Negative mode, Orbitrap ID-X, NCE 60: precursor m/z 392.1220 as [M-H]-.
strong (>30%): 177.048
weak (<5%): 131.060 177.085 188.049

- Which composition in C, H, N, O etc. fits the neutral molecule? C17H23N5O2S2
- Identify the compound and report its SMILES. Cc1nn(CCNS(=O)(=O)c2c(C)nn(C)c2C)c(C)c1-c1ccsc1
